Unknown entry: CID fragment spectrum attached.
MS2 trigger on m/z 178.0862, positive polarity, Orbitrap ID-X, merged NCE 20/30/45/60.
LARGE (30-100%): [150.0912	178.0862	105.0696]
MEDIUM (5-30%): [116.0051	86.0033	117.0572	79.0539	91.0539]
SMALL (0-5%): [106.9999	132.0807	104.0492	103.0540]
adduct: [M+H]+
neutral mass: 177.0790
precursor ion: C10H12NO2+
fragments: 150.0912 C9H12NO+, 132.0807 C9H10N+, 117.0572 C8H7N+
neutral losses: CO (carbon monoxide) to 150.0912, CH2O2 (formic acid (or H2O + CO)) to 132.0807
formula: C10H11NO2
rdbe: 6
groups: carboxylic acid, pyridine
smiles: O=C(O)c1cc2c(cn1)CCCC2
